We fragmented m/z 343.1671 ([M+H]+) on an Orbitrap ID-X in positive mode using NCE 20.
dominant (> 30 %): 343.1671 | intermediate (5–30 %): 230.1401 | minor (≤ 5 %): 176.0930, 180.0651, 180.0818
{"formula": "C17H19FN6O", "smiles": "c1(OCC2CCN(c3c(C)c(C)nc4ncnn34)C2)ccc(F)cn1", "name": "2-[(1-{5,6-dimethyl-[1,2,4]triazolo[1,5-a]pyrimidin-7-yl}pyrrolidin-3-yl)methoxy]-5-fluoropyridine"}
